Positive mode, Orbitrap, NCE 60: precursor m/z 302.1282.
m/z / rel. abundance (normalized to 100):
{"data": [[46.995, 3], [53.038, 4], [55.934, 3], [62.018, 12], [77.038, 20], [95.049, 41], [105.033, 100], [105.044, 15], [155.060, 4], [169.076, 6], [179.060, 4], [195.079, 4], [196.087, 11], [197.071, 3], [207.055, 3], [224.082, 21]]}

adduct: [M+H]+
neutral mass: 301.1215
candidate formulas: C19H15N3O (-2.0 ppm), C12H12FN9 (+3.2 ppm), C8H17F2N5O5 (+3.8 ppm); 16 CHNOPSFCl formulas within 5 ppm
formula: C19H15N3O
precursor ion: C19H16N3O+
smiles: Cc1c(C#N)c(N)c(C(=O)c2ccccc2)n1-c1ccccc1
name: 4-amino-5-benzoyl-2-methyl-1-phenyl-1H-pyrrole-3-carbonitrile
